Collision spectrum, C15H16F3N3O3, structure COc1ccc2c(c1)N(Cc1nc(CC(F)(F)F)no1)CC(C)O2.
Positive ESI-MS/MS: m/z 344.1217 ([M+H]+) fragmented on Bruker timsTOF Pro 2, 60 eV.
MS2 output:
> 30 % at m/z 135.0323 / 150.0553.
5–30 % at m/z 95.0503 / 107.0374 / 110.0606 / 123.0450 / 136.0409 / 138.0568 / 148.0768 / 149.0477 / 162.0557 / 164.0712 / 176.0713 / 177.0791 / 192.1024.
≤ 5 % at m/z 108.0214 / 134.0608 / 151.0755 / 160.0762 / 174.0919.
